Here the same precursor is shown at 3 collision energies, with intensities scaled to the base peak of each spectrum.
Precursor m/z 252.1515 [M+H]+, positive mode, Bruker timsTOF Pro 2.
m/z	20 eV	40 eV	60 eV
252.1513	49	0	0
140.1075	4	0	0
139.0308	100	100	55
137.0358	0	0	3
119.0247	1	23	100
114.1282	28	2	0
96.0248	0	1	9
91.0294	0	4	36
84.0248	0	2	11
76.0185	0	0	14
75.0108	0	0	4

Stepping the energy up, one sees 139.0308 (C6H4FN2O+) lose its lead to 119.0247 (C6H3N2O+).
FRAGMENTS	139.0308 C6H4FN2O+; 119.0247 C6H3N2O+; 114.1282 C7H16N+; 91.0294 C5H3N2+; 76.0185 C5H2N+
FORMULA	C13H18FN3O
SMILES	CC1CCCCN(C(=O)Nc2ccc(F)nc2)C1
